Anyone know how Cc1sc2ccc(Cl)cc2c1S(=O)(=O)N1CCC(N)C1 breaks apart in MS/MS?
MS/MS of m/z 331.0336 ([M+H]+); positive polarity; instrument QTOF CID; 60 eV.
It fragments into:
>30%	196.983, 180.988, 146.019, 145.011, 142.972, 134.019, 125.016
5-30%	102.047
CCS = 176.8
